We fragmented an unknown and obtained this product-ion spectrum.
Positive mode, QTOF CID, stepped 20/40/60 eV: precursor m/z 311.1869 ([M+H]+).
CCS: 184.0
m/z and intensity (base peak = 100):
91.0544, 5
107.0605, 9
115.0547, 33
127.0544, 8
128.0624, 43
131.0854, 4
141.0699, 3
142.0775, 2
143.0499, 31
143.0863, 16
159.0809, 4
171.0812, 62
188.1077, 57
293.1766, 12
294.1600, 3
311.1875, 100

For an [M+H]+ ion, the uncharged species has mass 311.1869 - 1.0073 = 310.1796 Da.
22 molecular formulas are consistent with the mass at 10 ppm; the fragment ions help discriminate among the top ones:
C10H24ClFN8 -0.1 ppm, 59%
C18H22N4O +0.8 ppm, 100%
C8H20F2N10O +2.1 ppm, 95%
C15H23FN4O2 -2.8 ppm, 96%
C16H27N2O2P -4.5 ppm, 63%
Top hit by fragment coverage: C18H22N4O [+0.8 ppm, RDBE 10]
Peak-by-peak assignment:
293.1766 C18H21N4+, loss of water (H2O)
188.1077 C12H14NO+, loss of C6H9N3
171.0812 C12H11O+, loss of C6H12N4
143.0863 C11H11+, loss of C7H12N4O
143.0499 C10H7O+, loss of C8H16N4
128.0624 C10H8+, loss of C8H15N4O
127.0544 C10H7+, loss of C8H16N4O
115.0547 C9H7+, loss of C9H16N4O
107.0605 C6H7N2+, loss of C12H16N2O
Structural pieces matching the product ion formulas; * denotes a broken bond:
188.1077 *C(=O)c1ccc2c(c1)C(CN)CCC2
171.0812 *CC1CCCc2ccc(C(*)=O)cc21
143.0863 *CC1CCCc2ccc(*)cc21
128.0624 *c1ccc2c(c1)C(*)CCC2
Final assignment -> 8-(aminomethyl)-N-[(4-aminopyridin-2-yl)methyl]-5,6,7,8-tetrahydronaphthalene-2-carboxamide, C18H22N4O, NCC1CCCc2ccc(C(=O)NCc3cc(N)ccn3)cc21
